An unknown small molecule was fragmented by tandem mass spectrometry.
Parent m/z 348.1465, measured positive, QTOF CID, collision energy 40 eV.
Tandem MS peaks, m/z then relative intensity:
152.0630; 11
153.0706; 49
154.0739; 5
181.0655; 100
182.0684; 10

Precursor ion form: [M+H]+. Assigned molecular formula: C19H17N5O2. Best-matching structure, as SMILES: n1nn(C2CN(C(=O)c3ccccc3-c3ccccc3)C2)cc1C(N)=O. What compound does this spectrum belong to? 1-(1-{[1,1'-biphenyl]-2-carbonyl}azetidin-3-yl)-1H-1,2,3-triazole-4-carboxamide.
